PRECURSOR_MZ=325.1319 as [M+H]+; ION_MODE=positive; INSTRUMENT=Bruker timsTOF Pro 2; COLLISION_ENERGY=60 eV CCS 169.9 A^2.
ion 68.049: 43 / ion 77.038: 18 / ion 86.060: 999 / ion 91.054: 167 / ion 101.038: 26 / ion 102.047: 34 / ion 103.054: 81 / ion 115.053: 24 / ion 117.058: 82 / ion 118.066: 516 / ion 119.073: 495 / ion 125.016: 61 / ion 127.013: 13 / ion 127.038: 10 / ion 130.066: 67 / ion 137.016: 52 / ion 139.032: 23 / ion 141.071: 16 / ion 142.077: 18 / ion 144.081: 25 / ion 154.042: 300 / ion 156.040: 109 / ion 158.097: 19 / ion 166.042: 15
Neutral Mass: 324.1241
Candidate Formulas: C9H21ClN8OS (-0.4 ppm), C16H21ClN2O3 (+1.7 ppm), C14H25FO3S2 (+5.3 ppm); 49 CHNOPSFCl formulas within 10 ppm
Formula: C16H21ClN2O3
Fragments: 119.073 C8H9N+; 118.066 C8H8N+; 86.060 C4H8NO+
Smiles: CC1COC(c2ccccc2Cl)CN1C(=O)C1CNCCO1
Name: 2-(2-chlorophenyl)-5-methyl-4-(morpholine-2-carbonyl)morpholine
